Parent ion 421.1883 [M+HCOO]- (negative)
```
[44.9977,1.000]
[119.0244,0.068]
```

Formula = C22H24N4O2
Fragments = 119.0244 C6H3N2O-
Groups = nitrile, urea, benzene ring, pyridine, pyrrolidine
Smiles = N#Cc1ccc(OC2CCN(C(=O)NC(c3ccccc3)C3CCC3)C2)nc1
Instrument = Orbitrap ID-X
Collision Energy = 60% (normalized)
